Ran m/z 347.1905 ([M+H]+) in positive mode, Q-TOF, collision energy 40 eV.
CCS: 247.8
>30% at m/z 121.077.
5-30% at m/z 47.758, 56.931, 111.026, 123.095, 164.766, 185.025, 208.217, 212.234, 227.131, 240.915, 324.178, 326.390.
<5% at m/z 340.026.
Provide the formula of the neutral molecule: C18H26N4OS. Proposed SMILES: Cc1csc(C2COCCN2Cc2ccc(N(C)C(C)C)nc2)n1.
